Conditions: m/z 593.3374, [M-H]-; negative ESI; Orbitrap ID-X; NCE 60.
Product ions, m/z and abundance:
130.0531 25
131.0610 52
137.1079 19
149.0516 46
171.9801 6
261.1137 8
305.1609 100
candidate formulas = C31H43FN8O3 (+0.8 ppm), C37H49F2O2P (+1.4 ppm), C27H51FN4O7S (-2.6 ppm), C26H49F2N6O5P (-3.9 ppm); 153 CHNOPSFCl formulas within 5 ppm
formula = C31H43FN8O3
groups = amide, primary amine, aniline nitrogen, benzene ring, aryl fluoride
name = AP-III-a4
smiles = NCCOCCOCCNC(=O)Cc1ccc(Nc2nc(NCc3ccc(F)cc3)nc(NCC3CCCCC3)n2)cc1
